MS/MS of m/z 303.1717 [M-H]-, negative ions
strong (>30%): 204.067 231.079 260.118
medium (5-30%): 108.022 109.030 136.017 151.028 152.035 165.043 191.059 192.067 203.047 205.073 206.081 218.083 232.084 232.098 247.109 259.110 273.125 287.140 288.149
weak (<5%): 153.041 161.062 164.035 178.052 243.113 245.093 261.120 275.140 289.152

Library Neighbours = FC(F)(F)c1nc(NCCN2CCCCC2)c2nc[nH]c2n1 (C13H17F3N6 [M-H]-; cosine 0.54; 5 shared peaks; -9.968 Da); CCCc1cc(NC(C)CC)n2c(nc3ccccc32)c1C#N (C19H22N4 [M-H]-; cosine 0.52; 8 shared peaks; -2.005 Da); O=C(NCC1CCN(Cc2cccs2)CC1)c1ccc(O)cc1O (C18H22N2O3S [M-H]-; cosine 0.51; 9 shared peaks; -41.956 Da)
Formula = C17H24N2O3
Precursor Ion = C17H23N2O3-
Fragments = 288.149 C16H20N2O3-; 260.118 C14H16N2O3-; 259.110 C14H15N2O3-; 204.067 C11H10NO3-; 192.067 C10H10NO3-; 165.043 C8H7NO3-; 152.035 C7H6NO3-; 108.022 C6H4O2-
Rdbe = 7
Name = N-[(1-cyclopropylpiperidin-4-yl)methyl]-2-hydroxy-3-methoxybenzamide
Smiles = COc1cccc(C(=O)NCC2CCN(C3CC3)CC2)c1O
Instrument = Bruker timsTOF Pro 2
Collision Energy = 40 eV
Ccs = 183.2
